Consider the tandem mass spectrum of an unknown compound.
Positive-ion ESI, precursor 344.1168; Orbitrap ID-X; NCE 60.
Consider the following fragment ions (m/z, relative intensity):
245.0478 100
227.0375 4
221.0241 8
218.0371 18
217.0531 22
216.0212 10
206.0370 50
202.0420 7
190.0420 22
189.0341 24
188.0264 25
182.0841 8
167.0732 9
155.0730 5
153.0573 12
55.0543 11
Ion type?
[M+H]+
Write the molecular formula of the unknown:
C18H18ClN3O2
Common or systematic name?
2-{[5-(4-chlorophenyl)pyridin-3-yl]formamido}-N-(cyclopropylmethyl)acetamide
Q: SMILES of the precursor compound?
C(NC(=O)c1cncc(-c2ccc(Cl)cc2)c1)C(=O)NCC1CC1
